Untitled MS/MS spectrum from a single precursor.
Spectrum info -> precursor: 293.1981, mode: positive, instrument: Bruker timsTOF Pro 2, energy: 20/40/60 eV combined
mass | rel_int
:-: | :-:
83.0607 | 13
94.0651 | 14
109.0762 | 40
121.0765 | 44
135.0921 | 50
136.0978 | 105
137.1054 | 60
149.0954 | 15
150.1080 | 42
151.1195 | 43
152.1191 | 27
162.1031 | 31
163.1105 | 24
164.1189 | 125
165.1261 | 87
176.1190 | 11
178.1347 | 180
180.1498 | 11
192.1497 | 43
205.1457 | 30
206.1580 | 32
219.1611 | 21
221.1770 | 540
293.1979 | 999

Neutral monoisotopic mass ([M+H]+): 293.1981 - 1.0073 = 292.1908 Da
For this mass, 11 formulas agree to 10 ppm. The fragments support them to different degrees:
C12H25FN4O3 -0.8 ppm, 10%
C15H24N4O2 +3.1 ppm, 85%
C8H21FN10O +8.4 ppm, 76%
C10H22F2N8 -9.3 ppm, 54%
C15H24N4O2 explains the most fragment signal, so it is taken as the formula (+3.1 ppm, 6 rings plus double bonds).
Main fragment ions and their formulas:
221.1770 C12H21N4+, loss of C3H4O2
178.1347 C10H16N3+, loss of C5H9NO2
164.1189 C9H14N3+, loss of C6H11NO2
135.0921 C8H11N2+, loss of C7H14N2O2
121.0765 C7H9N2+, loss of C8H16N2O2
Assign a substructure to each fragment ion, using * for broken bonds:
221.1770 *N1CCN(c2cc(C)nc(C(C)C)n2)CC1
135.0921 *c1cc(C)nc(C(C)C)n1
Candidate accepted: CC(C)c1nc(C)cc(N2CCN(C(C)C(=O)O)CC2)n1, C15H24N4O2.
